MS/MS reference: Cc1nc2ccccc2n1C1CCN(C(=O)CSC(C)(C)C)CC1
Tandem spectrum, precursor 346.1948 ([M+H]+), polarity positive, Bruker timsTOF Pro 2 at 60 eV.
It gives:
strong (>30%): 88.021 [C3H6NS+] 133.076 [C8H9N2+]
medium (5-30%): 84.080 [C5H10N+] 92.049 [C6H6N+] 104.016 [C3H6NOS+] 116.017 [C4H6NOS+] 158.063 [C7H12NOS+]
weak (<5%): 130.068 [C6H12NS+]
CCS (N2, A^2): 187.3
